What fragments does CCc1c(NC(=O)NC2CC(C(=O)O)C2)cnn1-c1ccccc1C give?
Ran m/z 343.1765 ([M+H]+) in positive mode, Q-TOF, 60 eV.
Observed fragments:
91.0550   0.58 / 118.0659   0.35 / 130.0662   0.40 / 143.0687   0.67 / 144.0749   0.46 / 145.0778   0.33 / 157.0791   0.46 / 158.0899   0.72 / 169.0771   0.69 / 170.0773   0.82 / 171.0746   0.40 / 172.0638   0.32 / 184.0884   0.54 / 185.1021   0.63 / 199.0749   0.28 / 213.0904   1.00
